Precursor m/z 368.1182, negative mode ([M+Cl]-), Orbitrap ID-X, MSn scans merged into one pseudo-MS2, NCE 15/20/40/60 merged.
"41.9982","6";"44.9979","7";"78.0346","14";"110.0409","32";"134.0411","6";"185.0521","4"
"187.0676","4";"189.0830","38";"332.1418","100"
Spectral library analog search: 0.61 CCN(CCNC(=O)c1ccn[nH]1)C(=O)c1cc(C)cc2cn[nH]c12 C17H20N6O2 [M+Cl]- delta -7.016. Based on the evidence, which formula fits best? C17H20FN3O3. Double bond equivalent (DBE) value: 9. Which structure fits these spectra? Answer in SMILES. CCc1c(C(=O)NCC(C)CC(=O)O)cnn1-c1ccc(F)cc1.
